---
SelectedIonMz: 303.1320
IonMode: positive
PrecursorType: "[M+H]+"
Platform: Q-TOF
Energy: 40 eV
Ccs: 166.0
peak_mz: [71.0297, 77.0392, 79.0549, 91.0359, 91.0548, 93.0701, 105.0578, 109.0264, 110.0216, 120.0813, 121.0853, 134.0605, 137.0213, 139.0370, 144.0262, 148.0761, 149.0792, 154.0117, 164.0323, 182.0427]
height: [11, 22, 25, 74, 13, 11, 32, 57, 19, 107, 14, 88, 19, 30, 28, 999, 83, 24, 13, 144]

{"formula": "C14H17F3N2O2", "rdbe": "6", "name": "1-[4-(dimethylamino)benzoyl]-3-(trifluoromethyl)pyrrolidin-3-ol", "smiles": "FC(F)(F)C1(O)CCN(C(=O)c2ccc(N(C)C)cc2)C1"}
